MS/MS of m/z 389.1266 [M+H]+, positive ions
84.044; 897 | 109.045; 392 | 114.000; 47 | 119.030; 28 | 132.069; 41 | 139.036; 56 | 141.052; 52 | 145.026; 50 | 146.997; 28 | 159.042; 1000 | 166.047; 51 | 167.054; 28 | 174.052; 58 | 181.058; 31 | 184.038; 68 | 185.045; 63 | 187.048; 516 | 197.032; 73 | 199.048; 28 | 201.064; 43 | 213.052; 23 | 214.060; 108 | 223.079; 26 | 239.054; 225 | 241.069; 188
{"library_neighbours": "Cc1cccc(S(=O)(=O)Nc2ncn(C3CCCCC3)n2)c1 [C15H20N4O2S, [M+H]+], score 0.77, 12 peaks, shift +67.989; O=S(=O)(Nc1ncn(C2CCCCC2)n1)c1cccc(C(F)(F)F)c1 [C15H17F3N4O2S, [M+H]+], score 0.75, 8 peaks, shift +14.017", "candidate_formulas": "C21H17ClN6 (-2.6 ppm), C16H19F3N4O2S (+3.2 ppm), C18H26ClO5P (-3.4 ppm); 153 CHNOPSFCl formulas within 10 ppm", "formula": "C16H19F3N4O2S", "fragments": "159.042 C8H6F3+; 145.026 C7H4F3+; 132.069 C8H8N2+", "smiles": "Cc1cc(C(F)(F)F)ccc1S(=O)(=O)Nc1ncn(C2CCCCC2)n1", "instrument": "Bruker timsTOF Pro 2", "collision_energy": "60 eV", "ccs": "191.5"}
